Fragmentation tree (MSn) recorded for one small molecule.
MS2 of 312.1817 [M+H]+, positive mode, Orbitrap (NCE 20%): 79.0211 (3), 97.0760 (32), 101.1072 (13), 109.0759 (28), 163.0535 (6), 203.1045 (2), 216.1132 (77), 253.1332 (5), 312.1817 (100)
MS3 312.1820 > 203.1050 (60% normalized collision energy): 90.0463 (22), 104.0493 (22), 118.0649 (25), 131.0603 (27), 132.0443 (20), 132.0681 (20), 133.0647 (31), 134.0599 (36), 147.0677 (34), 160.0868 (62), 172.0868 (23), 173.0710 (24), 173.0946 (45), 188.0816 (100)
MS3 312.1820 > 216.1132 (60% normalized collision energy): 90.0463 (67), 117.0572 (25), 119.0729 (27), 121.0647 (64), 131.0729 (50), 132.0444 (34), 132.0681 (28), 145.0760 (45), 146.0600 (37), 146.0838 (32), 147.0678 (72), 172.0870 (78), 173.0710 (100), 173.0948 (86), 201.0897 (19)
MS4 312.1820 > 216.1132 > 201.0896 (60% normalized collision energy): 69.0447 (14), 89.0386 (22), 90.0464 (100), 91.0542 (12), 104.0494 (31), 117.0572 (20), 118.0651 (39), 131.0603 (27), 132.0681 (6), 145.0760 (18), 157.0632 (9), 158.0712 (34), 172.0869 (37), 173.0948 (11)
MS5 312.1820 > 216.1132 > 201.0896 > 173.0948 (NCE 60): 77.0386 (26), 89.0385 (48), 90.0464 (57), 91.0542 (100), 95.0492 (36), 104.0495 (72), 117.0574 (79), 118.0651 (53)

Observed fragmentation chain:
C17H22N5O+ -(C6H9N2)-> C11H13N3O+
C17H22N5O+ -(C5H8N2)-> C12H14N3O+ -(CH3)-> C11H11N3O+ -(CO)-> C10H11N3+
Question: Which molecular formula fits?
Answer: C17H21N5O
Question: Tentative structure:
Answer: CCn1ccnc1CNc1ncc(-c2ccc(OC)cc2)n1C
